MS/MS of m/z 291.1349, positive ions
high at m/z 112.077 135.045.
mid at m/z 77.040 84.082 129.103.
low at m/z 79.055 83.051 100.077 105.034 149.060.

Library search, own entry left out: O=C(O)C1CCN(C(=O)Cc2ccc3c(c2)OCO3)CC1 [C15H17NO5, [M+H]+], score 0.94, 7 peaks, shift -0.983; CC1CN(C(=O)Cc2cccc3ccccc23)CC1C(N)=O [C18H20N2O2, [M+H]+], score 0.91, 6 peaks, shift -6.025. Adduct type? [M+H]+. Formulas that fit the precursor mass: C13H23O5P (-2.4 ppm), C15H18N2O4 (+3.3 ppm), C15H18F4O (-6.0 ppm), C11H22F3O3P (+6.1 ppm); 30 CHNOPSFCl formulas within 10 ppm. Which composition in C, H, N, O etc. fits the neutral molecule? C15H18N2O4. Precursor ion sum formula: C15H19N2O4+. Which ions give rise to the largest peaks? 135.045 C8H7O2+; 129.103 C6H13N2O+; 112.077 C6H10NO+; 100.077 C5H10NO+; 84.082 C5H10N+; 83.051 C5H7O+; 77.040 C6H5+. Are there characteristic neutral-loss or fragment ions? 135.045 = methylenedioxybenzyl or methoxybenzoyl; 77.040 = phenyl. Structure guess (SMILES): CC1CN(C(=O)Cc2ccc3c(c2)OCO3)CC1C(N)=O. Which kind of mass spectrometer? Bruker timsTOF Pro 2. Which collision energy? 40 eV. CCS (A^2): 168.0.
